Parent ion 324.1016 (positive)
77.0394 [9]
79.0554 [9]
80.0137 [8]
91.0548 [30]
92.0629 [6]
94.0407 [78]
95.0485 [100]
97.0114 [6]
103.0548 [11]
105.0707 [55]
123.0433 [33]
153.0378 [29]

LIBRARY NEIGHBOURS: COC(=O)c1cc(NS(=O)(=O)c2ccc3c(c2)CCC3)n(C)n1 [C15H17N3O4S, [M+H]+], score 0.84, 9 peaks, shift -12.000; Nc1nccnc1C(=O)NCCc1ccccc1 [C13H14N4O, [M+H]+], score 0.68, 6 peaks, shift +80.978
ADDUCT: [M+H]+
FORMULA: C14H17N3O4S
FRAGMENTS: 153.0378 C8H9OS+, 105.0707 C8H9+, 103.0548 C8H7+, 94.0407 C4H4N3+, 91.0548 C7H7+
GROUPS: ester, methoxy, sulfonamide, benzene ring, pyrazole
SMILES: COC(=O)c1cc(NS(=O)(=O)c2ccc(C)c(C)c2)n(C)n1
INSTRUMENT: Bruker timsTOF Pro 2
COLLISION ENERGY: 60 eV
CCS: 175.4
